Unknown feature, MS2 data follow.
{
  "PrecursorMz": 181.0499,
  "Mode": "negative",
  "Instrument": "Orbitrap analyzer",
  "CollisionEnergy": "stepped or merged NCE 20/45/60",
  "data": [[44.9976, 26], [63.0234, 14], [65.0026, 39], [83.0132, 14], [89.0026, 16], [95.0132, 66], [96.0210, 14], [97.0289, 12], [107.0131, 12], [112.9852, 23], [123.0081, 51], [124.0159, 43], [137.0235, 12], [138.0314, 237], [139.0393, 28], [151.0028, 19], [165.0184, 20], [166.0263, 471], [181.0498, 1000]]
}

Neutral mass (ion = [M-H]-): 181.0499 + 1.0073 = 182.0572 Da.
Candidate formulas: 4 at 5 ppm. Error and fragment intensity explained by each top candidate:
C4H11ClN4O2 +0.7 ppm, 2%
C7H12F2OS -2.8 ppm, 79%
C10H11FS +3.4 ppm, 1%
C9H10O4 -4.0 ppm, 98%
m/z 95.0132 fits C9H10O4 (as C5H3O2-) and rules out C7H12F2OS.
Fragment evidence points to C9H10O4; deviation -4.0 ppm, 5 rings plus double bonds.
Working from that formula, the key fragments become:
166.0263 C8H6O4-, loss of a methyl radical (CH3)
138.0314 C7H6O3-, loss of C2H3O
124.0159 C6H4O3-, loss of C3H5O
123.0081 C6H3O3-, loss of C3H6O
95.0132 C5H3O2-, loss of C4H6O2
Explained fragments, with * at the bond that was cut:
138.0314 *c1c(O)cc(O)cc1OC
124.0159 *Oc1cc(O)cc(O)c1*
123.0081 *Oc1cc(O)cc(O)c1*
We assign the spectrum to 1-(2,4-Dihydroxy-6-methoxyphenyl)ethan-1-one, formula C9H10O4, SMILES COc1cc(O)cc(O)c1C(C)=O.
Isomeric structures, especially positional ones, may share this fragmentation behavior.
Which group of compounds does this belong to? Organic oxygen compounds > Organooxygen compounds
